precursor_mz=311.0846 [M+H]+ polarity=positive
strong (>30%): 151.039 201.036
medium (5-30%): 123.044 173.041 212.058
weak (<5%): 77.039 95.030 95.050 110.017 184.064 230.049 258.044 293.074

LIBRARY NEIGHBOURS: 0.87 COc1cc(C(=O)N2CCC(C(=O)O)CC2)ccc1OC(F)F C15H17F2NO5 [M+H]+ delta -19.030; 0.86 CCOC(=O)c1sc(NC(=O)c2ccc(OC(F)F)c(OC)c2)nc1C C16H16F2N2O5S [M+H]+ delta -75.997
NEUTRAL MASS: 310.0765
CANDIDATE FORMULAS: C14H12F2N2O4 (+2.6 ppm), C10H16F5O3P (+5.2 ppm), C9H12F6N2O3 (+6.8 ppm), C14H15ClF4O (+8.3 ppm); 67 CHNOPSFCl formulas within 10 ppm
FORMULA: C14H12F2N2O4
GROUPS: amide; methoxy; benzene ring; pyridine
SMILES: N(C(=O)c1ccc(OC(F)F)c(OC)c1)c1cnccc1O
NAME: 4-(difluoromethoxy)-N-(4-hydroxypyridin-3-yl)-3-methoxybenzamide
INSTRUMENT: Bruker timsTOF Pro 2
COLLISION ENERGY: 40 eV
CCS: 173.4
